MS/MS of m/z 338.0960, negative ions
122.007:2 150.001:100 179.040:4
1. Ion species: [M-H]-
2. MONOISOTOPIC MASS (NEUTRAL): 339.1041
3. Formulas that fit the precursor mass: C17H19ClFNO3 (-1.4 ppm), C9H21Cl2F2N5O2 (-2.2 ppm), C18H17N3O2S (-2.6 ppm), C12H22ClN3O4S (+3.9 ppm), C26H13N (-4.5 ppm); 39 CHNOPSFCl formulas within 5 ppm
4. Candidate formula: C18H17N3O2S
5. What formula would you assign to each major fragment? 179.040 C9H9NOS-; 150.001 C7H4NOS-
6. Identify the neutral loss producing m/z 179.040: C9H7N2O
7. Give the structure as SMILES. c1(NC(=O)CC)ccc(SCc2nnc(-c3ccccc3)o2)cc1
8. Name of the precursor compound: N-(4-{[(5-PHENYL-1,3,4-OXADIAZOL-2-YL)METHYL]SULFANYL}PHENYL)PROPANAMIDE
9. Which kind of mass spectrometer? Orbitrap ID-X
10. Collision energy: NCE 60%
